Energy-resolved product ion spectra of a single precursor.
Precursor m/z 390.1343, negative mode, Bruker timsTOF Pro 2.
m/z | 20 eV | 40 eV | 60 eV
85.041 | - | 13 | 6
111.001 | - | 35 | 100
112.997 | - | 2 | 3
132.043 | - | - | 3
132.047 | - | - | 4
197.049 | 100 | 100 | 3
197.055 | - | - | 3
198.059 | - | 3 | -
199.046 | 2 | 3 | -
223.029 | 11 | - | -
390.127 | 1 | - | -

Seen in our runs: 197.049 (C9H10ClN2O-) tops the low-energy scan, 111.001 (C6H4Cl-) tops the high-energy scan.
Adduct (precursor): [M-H]-. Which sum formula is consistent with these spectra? C18H22ClN5O3. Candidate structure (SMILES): n1(CC2CCCO2)cc(NC(=O)NCCNC(=O)c2ccc(Cl)cc2)cn1.
